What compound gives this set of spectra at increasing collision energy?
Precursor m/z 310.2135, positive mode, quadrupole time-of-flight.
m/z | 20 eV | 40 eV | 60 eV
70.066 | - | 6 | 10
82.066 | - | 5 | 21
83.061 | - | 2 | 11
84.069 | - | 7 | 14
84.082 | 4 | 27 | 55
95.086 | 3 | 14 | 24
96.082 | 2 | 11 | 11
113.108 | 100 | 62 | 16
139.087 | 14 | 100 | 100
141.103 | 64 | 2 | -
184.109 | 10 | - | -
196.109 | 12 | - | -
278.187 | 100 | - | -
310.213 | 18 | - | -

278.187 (C15H24N3O2+) rules the low-energy spectrum, and 139.087 (C7H11N2O+) rules the high-energy one.
So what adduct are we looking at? [M+H]+. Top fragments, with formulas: 278.187 C15H24N3O2+, 196.109 C9H14N3O2+, 184.109 C8H14N3O2+, 141.103 C7H13N2O+, 139.087 C7H11N2O+, 113.108 C6H13N2+, 96.082 C6H10N+, 95.086 C7H11+. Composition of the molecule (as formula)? C16H27N3O3. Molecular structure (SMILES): COC1CCC(CNC(=O)N2CCN(C3CC3)C(=O)C2)CC1.
